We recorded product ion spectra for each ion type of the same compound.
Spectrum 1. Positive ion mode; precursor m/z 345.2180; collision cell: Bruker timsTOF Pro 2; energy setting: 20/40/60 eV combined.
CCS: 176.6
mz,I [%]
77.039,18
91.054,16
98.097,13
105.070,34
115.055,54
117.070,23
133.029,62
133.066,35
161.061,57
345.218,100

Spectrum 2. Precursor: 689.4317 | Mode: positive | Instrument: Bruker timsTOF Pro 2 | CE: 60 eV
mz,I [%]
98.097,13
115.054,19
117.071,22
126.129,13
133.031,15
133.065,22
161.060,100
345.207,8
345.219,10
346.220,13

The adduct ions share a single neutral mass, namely 344.2107 from 345.2180 as [M+H]+; 344.2122 from 689.4317 as [2M+H]+.
{"formula": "C20H28N2O3", "fragments": "from the [2M+H]+ precursor, 161.060 C10H9O2+, 133.065 C9H9O+, 126.129 C8H16N+, 117.071 C9H9+, 115.054 C9H7+", "smiles": "CC1CN(C2CCN(C(=O)c3ccccc3OC3CC3)CC2)CCO1", "name": "4-[1-(2-cyclopropoxybenzoyl)piperidin-4-yl]-2-methylmorpholine"}
